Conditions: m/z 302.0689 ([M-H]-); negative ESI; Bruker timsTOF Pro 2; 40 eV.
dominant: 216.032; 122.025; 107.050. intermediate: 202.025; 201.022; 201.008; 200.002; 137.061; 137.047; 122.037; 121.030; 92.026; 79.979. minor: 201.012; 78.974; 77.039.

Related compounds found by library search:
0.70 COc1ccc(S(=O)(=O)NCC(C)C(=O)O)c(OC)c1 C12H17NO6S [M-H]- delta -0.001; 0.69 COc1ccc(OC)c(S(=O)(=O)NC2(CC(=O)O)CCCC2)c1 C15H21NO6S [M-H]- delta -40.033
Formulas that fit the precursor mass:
C13H10FN5O3 (-1.9 ppm), C13H13ClF3N3 (+3.8 ppm), C12H17NO6S (-4.9 ppm); 46 CHNOPSFCl formulas within 10 ppm
Give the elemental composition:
C12H17NO6S
Give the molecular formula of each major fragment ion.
216.032 C8H10NO4S-; 137.061 C8H9O2-; 122.037 C7H6O2-; 107.050 C7H7O-; 92.026 C6H4O-
Moieties:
carboxylic acid; methoxy; sulfonamide; benzene ring
Name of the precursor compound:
(2R)-2-(2,4-dimethoxybenzenesulfonamido)butanoic acid
Propose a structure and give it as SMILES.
CCC(NS(=O)(=O)c1ccc(OC)cc1OC)C(=O)O
